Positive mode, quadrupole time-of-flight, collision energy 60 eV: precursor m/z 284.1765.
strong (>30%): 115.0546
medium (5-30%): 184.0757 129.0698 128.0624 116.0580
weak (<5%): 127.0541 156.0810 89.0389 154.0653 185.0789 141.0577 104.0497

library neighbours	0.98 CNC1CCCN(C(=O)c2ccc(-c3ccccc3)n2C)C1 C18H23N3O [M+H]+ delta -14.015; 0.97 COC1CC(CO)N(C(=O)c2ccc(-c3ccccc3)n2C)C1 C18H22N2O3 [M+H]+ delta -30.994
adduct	[M+H]+
formula	C17H21N3O
fragments	184.0757 C12H10NO+; 156.0810 C11H10N+; 127.0541 C10H7+
smiles	Cn1c(C(=O)N2CCCC(N)C2)ccc1-c1ccccc1
